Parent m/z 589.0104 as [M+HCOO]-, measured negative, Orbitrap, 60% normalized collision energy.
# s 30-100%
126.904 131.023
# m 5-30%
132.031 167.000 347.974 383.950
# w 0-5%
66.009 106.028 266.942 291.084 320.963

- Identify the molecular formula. C18H18ClIN6O4
- MS2 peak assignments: 132.031 C5H2N5-, 131.023 C5HN5-, 126.904 I-
- Which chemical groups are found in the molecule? amide; alcohol; benzene ring; imidazole; pyrimidine; aryl chloride
- What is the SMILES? CNC(=O)C1OC(n2cnc3c(NCc4cccc(I)c4)nc(Cl)nc32)C(O)C1O
- State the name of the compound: 2-Cl-IB-Meca
